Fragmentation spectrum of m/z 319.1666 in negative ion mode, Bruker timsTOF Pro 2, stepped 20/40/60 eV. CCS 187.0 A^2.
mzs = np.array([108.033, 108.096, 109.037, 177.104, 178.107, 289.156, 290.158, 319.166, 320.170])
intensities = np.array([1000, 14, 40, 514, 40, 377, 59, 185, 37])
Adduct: [M-H]-
Formula: C17H24N2O4
Smiles: O=C(Nc1ccc(OC2CCCC2)nc1)C1(CO)CCOCC1
